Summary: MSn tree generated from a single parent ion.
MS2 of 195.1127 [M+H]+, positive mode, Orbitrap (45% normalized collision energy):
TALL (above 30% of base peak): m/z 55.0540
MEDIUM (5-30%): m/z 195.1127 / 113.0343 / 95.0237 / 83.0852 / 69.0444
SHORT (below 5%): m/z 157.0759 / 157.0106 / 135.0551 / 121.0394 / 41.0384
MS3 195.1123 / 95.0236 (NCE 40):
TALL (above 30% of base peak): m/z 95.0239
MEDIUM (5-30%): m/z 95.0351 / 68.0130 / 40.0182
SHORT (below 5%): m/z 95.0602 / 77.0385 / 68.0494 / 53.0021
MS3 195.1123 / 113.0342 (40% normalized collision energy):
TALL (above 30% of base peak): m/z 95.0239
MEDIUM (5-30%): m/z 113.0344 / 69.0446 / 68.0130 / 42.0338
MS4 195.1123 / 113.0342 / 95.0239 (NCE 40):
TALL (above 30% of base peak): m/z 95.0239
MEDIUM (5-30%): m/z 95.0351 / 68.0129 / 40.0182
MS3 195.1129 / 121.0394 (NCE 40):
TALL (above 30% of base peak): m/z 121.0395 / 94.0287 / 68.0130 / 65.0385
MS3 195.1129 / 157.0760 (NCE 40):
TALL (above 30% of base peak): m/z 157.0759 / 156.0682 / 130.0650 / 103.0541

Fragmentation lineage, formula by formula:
C10H15N2O2+, minus C6H12O gives C4H3N2O+
C10H15N2O2+, minus C6H10 gives C4H5N2O2+, minus H2O gives C4H3N2O+
C10H15N2O2+, minus C4H10O gives C6H5N2O+
C10H15N2O2+, minus H6O2 gives C10H9N2+
formula	C10H14N2O2
name	3-cyclohexyl-1H-pyrazole-4-carboxylic acid
smiles	O=C(O)c1cn[nH]c1C1CCCCC1
